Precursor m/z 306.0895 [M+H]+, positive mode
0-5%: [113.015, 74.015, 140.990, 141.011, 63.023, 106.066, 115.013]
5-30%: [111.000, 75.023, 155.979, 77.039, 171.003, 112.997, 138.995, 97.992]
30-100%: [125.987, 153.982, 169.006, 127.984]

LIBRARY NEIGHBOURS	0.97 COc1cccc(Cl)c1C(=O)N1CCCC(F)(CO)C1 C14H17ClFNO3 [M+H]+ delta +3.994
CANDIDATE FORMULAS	C16H16ClNO3 (+1.2 ppm), C14H12FN3O4 (+3.4 ppm), C19H12FNO2 (-9.8 ppm); 57 CHNOPSFCl formulas within 10 ppm
FORMULA	C16H16ClNO3
PRECURSOR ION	C16H17ClNO3+
GROUPS	amide, alcohol, methoxy, benzene ring, aryl chloride
SMILES	COc1cccc(Cl)c1C(=O)Nc1ccc(CCO)cc1
INSTRUMENT	Bruker timsTOF Pro 2
COLLISION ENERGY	60 eV
CCS	170.4
